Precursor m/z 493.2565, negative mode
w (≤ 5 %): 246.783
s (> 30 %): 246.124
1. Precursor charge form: [2M-H]-
2. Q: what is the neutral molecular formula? C13H17N3O2
3. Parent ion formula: C26H33N6O4-
4. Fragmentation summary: 246.124 C13H16N3O2-
5. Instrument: Bruker timsTOF Pro 2
6. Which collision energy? 20 eV
7. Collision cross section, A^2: 223.0
